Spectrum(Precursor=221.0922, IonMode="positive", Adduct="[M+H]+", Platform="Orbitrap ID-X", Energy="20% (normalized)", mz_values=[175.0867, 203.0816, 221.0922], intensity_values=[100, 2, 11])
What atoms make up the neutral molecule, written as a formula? C11H12N2O3. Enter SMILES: c1cccc2c1n(CC)c(=O)n2CC(=O)O.
